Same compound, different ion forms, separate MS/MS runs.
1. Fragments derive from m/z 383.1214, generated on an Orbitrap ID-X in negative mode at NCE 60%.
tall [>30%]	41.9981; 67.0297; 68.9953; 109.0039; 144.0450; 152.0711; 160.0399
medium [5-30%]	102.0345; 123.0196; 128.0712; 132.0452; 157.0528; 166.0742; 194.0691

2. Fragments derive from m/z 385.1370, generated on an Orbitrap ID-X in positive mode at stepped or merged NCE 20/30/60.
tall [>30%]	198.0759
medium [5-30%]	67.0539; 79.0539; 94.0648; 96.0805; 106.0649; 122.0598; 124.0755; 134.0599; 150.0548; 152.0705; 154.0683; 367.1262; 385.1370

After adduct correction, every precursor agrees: 384.1287 from 383.1214 as [M-H]-; 384.1297 from 385.1370 as [M+H]+.
1. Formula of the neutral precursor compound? C18H19F3N2O4
2. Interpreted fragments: from the [M-H]- precursor, 152.0711 C8H10NO2-, 109.0039 C4HN2O2-, 68.9953 CF3-, 67.0297 C3H3N2-, 41.9981 CNO-
3. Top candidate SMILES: O=C(NCC(O)(c1ccccc1)C(F)(F)F)c1coc(C2CCOCC2)n1
